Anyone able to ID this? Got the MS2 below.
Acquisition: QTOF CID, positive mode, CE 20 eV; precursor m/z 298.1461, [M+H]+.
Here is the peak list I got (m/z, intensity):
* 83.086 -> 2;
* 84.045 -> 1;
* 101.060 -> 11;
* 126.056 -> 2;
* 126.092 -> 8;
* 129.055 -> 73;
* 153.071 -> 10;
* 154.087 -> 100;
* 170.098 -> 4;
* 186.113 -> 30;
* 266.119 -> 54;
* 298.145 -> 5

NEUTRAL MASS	297.1376
PRECURSOR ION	C15H21FNO4+
FRAGMENTS	266.119 C14H17FNO3+; 154.087 C8H12NO2+; 129.055 C6H9O3+
NEUTRAL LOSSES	CH4O (methanol) to 266.119
FORMULA	C15H20FNO4
RDBE	6
GROUPS	ester; amide; methoxy; benzene ring; aryl fluoride
NAME	methyl 3-{[2-(4-fluorophenoxy)propyl]carbamoyl}-2-methylpropanoate
SMILES	c1(OC(C)CNC(=O)CC(C)C(=O)OC)ccc(F)cc1
